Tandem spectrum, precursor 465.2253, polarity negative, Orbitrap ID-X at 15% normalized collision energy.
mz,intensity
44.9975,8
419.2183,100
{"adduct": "[M+HCOO]-", "neutral_losses": "CH2O2 (formic acid from the adduct) to 419.2183", "formula": "C23H28N6O2", "rdbe": "13", "smiles": "COc1ccc(CCC(=O)Nc2cnn(-c3ncncc3N3CCC(C)CC3)c2)cc1", "name": "3-(4-METHOXYPHENYL)-N-{1-[5-(4-METHYLPIPERIDIN-1-YL)PYRIMIDIN-4-YL]-1H-PYRAZOL-4-YL}PROPANAMIDE"}
